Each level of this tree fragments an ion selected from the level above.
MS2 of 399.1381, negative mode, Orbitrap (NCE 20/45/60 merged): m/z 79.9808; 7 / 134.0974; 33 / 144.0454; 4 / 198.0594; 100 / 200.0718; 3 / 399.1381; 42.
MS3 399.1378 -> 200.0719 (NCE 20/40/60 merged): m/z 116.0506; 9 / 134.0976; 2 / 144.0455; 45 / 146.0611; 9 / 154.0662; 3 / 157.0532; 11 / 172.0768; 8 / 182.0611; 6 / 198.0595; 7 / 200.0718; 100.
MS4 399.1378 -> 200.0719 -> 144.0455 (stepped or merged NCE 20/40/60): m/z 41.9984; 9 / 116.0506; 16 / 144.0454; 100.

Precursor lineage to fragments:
C21H23N2O4S- -(C9H13NO2S)-> C12H10NO2- -(C3H4O)-> C9H6NO-
Note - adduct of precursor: [M-H]-
Which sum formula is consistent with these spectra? C21H24N2O4S
In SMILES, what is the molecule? CC(C)c1cccc(S(=O)(=O)NC(=O)CCC2Cc3ccccc3NC2=O)c1
